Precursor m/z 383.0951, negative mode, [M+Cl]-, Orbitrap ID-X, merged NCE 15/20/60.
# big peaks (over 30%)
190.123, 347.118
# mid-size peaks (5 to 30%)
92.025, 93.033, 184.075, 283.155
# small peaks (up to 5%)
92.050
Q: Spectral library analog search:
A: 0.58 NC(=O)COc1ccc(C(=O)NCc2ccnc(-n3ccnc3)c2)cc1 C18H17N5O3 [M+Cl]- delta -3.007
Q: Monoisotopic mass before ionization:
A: 348.1256
Q: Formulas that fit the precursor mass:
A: C16H20N4O3S (+0.3 ppm), C17H13FN8 (+2.8 ppm), C13H18F2N4O5 (+3.4 ppm), C13H18F6N2O2 (-4.4 ppm); 44 CHNOPSFCl formulas within 5 ppm
Q: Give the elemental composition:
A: C16H20N4O3S
Q: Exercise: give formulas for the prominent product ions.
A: 347.118 C16H19N4O3S-, 93.033 C4H3N3-
Q: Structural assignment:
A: CCC(C)(C)C(=O)Nc1ccc(S(=O)(=O)Nc2ncccn2)cc1
Q: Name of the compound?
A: 2,2-dimethyl-N-[4-(pyrimidin-2-ylsulfamoyl)phenyl]butanamide
